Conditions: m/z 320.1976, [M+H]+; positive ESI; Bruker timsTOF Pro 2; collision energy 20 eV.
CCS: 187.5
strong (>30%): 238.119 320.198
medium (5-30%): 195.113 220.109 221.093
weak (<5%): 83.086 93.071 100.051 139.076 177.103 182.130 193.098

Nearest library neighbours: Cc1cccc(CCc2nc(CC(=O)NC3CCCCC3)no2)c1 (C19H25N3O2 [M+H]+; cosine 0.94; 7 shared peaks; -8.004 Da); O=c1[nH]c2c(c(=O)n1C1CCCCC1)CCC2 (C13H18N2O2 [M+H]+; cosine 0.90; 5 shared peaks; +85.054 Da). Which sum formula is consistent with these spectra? C17H25N3O3. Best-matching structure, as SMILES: O=C(Cc1noc(C2CC23CCOCC3)n1)NC1CCCCC1.
